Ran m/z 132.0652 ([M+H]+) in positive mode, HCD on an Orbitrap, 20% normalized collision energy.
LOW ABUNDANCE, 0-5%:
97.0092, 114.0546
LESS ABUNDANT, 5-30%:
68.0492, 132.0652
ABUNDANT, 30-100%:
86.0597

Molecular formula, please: C5H9NO3
Major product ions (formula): 86.0597 C4H8NO+, 68.0492 C4H6N+
Neutral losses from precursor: CH2O2 (formic acid (or H2O + CO)) to 86.0597
Predicted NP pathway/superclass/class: Amino acids and Peptides / Small peptides / Aminoacids
Identify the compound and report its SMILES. O=C(O)C1CC(O)CN1
Which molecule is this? L-Hydroxyproline
Name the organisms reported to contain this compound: Vicia faba, Caenorhabditis elegans and others
